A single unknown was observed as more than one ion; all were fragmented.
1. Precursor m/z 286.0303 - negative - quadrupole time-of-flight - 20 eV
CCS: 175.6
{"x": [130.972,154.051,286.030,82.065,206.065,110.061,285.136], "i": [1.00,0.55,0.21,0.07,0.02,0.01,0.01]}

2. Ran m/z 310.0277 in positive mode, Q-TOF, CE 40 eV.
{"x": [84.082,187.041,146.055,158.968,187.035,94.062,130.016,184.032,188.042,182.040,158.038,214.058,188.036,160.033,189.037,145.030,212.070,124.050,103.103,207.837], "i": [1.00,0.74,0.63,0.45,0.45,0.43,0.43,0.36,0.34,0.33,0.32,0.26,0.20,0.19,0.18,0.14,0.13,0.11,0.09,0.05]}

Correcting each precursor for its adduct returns 287.0376 from 286.0303 as [M-H]-, 287.0385 from 310.0277 as [M+Na]+.
1. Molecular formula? C12H14ClNO3S
2. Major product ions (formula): from the [M-H]- precursor, 154.051 C7H8NO3-; 130.972 C5H4ClS-; 82.065 C5H8N-
3. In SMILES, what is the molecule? Cc1csc(C(=O)N(C2CC2)C(C)C(=O)O)c1Cl
